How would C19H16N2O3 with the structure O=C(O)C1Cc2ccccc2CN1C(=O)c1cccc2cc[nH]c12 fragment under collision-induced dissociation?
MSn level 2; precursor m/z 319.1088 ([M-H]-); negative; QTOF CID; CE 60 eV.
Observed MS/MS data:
(114.0351,15)
(115.0429,24)
(115.0549,11)
(116.0511,100)
(141.0459,9)
Ion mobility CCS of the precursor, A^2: 175.7
